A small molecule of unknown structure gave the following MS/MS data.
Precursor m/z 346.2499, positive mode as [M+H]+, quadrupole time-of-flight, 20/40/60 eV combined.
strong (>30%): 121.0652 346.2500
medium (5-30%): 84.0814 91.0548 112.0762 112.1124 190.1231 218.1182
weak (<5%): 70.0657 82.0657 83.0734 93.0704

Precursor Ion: C20H32N3O2+
Formula: C20H31N3O2
Groups: amide; secondary amine; tertiary amine; benzene ring; piperidine; pyrrolidine
Smiles: CN1CCCC(CNCc2ccccc2OCC(=O)N2CCCC2)C1
